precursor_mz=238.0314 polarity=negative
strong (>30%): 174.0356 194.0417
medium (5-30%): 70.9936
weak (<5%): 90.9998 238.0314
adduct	[M-H]-
formula	C11H7F2NO3
groups	carboxylic acid, benzene ring
smiles	FC(F)c1nc(-c2ccccc2)oc1C(=O)O
instrument	Orbitrap ID-X
collision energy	NCE 15
